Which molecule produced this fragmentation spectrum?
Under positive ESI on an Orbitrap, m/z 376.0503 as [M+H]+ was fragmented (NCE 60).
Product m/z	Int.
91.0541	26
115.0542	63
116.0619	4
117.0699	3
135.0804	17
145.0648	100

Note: [M+H]+ assumed; M = 376.0503 - 1.0073 = 375.0430 Da.
formula_candidates=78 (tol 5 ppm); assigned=C19H15Cl2NO3; error=+0.3 ppm; rdbe=12
Explaining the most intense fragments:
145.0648 C10H9O+, loss of C9H7Cl2NO2
135.0804 C9H11O+, loss of C10H5Cl2NO2
117.0699 C9H9+, loss of C10H7Cl2NO3
116.0619 C9H8+, loss of C10H8Cl2NO3
115.0542 C9H7+, loss of C10H9Cl2NO3
91.0541 C7H7+, loss of C12H9Cl2NO3; benzyl/tropylium
Observed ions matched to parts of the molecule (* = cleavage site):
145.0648 *C(=O)c1ccc(C2CC2)cc1
117.0699 *c1ccc(C2CC2)cc1
116.0619 *c1ccc(C2CC2)cc1
115.0542 *c1ccc(C2CC2)cc1
We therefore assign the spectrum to O=C(CC1(O)C(=O)Nc2c(Cl)ccc(Cl)c21)c1ccc(C2CC2)cc1, a compound of formula C19H15Cl2NO3.
